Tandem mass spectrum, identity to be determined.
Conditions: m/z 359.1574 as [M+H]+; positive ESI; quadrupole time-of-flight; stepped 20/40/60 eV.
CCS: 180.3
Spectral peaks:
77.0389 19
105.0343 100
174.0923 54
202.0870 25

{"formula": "C20H20F2N2O2", "smiles": "O=C(NCCc1c(F)cccc1F)C1CCCN1C(=O)c1ccccc1"}
